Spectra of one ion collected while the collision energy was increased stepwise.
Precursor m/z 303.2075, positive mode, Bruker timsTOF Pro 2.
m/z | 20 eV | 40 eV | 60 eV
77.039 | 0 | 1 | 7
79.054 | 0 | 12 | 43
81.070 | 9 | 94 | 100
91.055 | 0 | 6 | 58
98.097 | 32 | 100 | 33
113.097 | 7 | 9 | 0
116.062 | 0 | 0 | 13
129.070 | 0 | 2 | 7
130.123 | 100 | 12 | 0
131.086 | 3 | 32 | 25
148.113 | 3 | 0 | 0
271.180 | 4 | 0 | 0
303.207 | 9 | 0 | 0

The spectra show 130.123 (C7H16NO+) as the strongest signal at low energy, with 81.070 (C6H9+) taking its place at high energy.
ADDUCT: [M+H]+
FRAGMENTS: 131.086 C10H11+; 130.123 C7H16NO+; 116.062 C9H8+; 98.097 C6H12N+; 91.055 C7H7+; 81.070 C6H9+; 79.054 C6H7+
FORMULA: C18H26N2O2
SMILES: COC1CCCCC1NC(=O)NC1Cc2ccccc2C1C
NAME: 1-[(1S,2S)-2-methoxycyclohexyl]-3-[(1RS,2SR)-1-methyl-2,3-dihydro-1H-inden-2-yl]urea
